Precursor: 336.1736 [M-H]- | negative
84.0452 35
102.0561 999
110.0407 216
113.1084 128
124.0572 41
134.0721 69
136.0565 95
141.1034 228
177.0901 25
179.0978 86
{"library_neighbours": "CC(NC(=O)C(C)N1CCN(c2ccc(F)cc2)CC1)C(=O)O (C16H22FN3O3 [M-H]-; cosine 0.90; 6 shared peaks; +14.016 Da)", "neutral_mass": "337.1802", "candidate_formulas": "C17H24FN3O3 (+2.1 ppm), C12H24F5N3O2 (+6.0 ppm), C10H21F2N9O2 (+6.7 ppm), C16H32ClNO2S (-9.9 ppm); 31 CHNOPSFCl formulas within 10 ppm", "formula": "C17H24FN3O3", "smiles": "CC(C(=O)N(C)C(C)C(=O)O)N1CCN(c2ccc(F)cc2)CC1", "instrument": "Bruker timsTOF Pro 2", "collision_energy": "40 eV", "ccs": "183.2"}
